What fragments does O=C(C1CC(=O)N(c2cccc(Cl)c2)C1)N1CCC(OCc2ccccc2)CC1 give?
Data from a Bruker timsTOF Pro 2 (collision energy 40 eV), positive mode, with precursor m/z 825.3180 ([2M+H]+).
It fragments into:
No.,MZ,height
1,413.164,100.0
2,230.073,29.1
3,91.055,16.6
4,184.098,14.2
5,166.085,2.5
Ion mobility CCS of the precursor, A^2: 286.6
